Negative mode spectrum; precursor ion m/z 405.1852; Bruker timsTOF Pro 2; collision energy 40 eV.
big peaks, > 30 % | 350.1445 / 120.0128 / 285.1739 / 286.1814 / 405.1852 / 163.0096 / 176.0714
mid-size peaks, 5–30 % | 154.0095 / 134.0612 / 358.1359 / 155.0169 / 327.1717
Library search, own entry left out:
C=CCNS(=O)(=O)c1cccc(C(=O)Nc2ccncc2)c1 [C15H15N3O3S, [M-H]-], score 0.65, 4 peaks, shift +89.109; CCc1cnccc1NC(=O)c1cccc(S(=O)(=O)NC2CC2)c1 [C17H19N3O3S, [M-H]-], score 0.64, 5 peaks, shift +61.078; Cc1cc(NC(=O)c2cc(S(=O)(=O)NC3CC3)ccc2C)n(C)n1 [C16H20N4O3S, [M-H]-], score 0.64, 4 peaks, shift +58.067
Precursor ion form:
[M-H]-
Formula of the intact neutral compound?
C21H30N2O4S
Identify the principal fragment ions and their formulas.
350.1445 C18H24NO4S-, 286.1814 C18H24NO2-, 285.1739 C18H23NO2-, 176.0714 C10H10NO2-, 163.0096 C8H5NOS-, 154.0095 C7H6O2S-, 134.0612 C8H8NO-, 120.0128 C3H6NO2S-
Proposed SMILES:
Cc1ccc(S(=O)(=O)NC2CC2)cc1C(=O)NCC1CCC2(CCCCC2)O1
